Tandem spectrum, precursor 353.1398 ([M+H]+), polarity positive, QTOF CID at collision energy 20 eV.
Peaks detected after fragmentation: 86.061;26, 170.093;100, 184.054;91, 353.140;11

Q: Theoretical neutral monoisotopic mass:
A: 352.1318
Q: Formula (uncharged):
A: C14H20N6O3S
Q: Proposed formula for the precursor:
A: C14H21N6O3S+
Q: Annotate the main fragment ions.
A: 184.054 C7H10N3OS+, 170.093 C7H12N3O2+, 86.061 C4H8NO+
Q: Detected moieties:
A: alcohol, urea, pyrrolidine
Q: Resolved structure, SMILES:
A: Cc1noc(C2CC(O)CN2C(=O)Nc2nnc(C(C)(C)C)s2)n1
